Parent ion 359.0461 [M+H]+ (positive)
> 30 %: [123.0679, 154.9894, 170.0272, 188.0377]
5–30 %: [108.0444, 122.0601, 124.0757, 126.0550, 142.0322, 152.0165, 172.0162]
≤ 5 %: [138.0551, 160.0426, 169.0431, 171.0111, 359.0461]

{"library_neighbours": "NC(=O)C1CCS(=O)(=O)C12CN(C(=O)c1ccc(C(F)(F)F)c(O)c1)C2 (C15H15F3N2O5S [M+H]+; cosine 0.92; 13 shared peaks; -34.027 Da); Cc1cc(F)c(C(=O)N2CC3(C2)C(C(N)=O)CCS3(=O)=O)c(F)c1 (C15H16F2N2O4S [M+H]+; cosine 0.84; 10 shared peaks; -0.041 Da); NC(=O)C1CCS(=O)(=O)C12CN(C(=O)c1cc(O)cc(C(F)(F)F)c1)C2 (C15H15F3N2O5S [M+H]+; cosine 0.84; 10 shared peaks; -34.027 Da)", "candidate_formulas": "C14H15ClN2O5S (-0.5 ppm), C14H21Cl2FOS2 (-1.9 ppm), C10H18Cl2F2O7 (-2.6 ppm), C9H15ClF4N2O4S (+3.1 ppm); 84 CHNOPSFCl formulas within 5 ppm", "formula": "C14H15ClN2O5S", "fragments": "188.0377 C7H10NO3S+; 172.0162 C7H7ClNO2+; 170.0272 C7H8NO2S+; 154.9894 C7H4ClO2+; 142.0322 C6H8NOS+; 124.0757 C7H10NO+; 122.0601 C7H8NO+; 108.0444 C6H6NO+", "smiles": "NC(=O)C1CCS(=O)(=O)C12CN(C(=O)c1ccc(Cl)c(O)c1)C2", "instrument": "Orbitrap ID-X", "collision_energy": "20% (normalized)"}
